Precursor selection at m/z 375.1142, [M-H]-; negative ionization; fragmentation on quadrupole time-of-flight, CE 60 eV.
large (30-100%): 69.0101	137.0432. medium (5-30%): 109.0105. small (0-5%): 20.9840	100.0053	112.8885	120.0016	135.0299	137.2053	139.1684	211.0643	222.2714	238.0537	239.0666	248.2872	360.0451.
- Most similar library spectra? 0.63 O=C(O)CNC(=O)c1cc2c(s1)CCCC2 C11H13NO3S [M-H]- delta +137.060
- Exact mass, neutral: 376.1205
- What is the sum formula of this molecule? C17H20N4O4S
- What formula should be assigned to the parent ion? C17H19N4O4S-
- Peak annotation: 238.0537 C11H12NO3S-, 137.0432 C8H9S-, 109.0105 C6H5S-, 69.0101 C2HN2O-
- Candidate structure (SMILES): O=C(NCC(=O)N1CCOCC1c1ncon1)c1cc2c(s1)CCCC2
